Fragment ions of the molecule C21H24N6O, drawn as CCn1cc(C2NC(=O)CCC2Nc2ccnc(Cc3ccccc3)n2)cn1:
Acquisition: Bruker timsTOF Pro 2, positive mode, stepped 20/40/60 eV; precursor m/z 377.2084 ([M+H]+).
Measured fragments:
# mz  Rel. Int.  assignment
81.0452  4  C4H5N2+
91.0550  12  C7H7+
109.0769  8  C6H9N2+
119.0612  3  C7H7N2+
133.0739  4
138.1037  6  C7H12N3+
147.0563  3  C8H7N2O+
164.1187  4  C9H14N3+
175.0872  4  C10H11N2O+
186.1033  49  C11H12N3+
192.1138  15  C10H14N3O+
279.1605  7
318.1713  7  C19H20N5+
332.1868  13  C20H22N5+
360.1820  17  C21H22N5O+
377.2094  100  C21H25N6O+
Ion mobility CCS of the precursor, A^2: 199.3
